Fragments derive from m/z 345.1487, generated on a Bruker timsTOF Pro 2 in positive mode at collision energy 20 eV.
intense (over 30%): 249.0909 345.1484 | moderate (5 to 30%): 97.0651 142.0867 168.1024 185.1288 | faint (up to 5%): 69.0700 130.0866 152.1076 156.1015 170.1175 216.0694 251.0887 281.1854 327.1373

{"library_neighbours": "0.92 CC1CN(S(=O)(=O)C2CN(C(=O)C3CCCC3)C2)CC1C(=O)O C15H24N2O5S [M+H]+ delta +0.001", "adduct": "[M+H]+", "formula": "C15H24N2O5S", "fragments": "249.0909 C9H17N2O4S+; 97.0651 C6H9O+; 69.0700 C5H9+", "smiles": "N1(C(=O)C2CCCC2)CC(S(=O)(=O)N2CCCC(C(=O)O)C2)C1"}
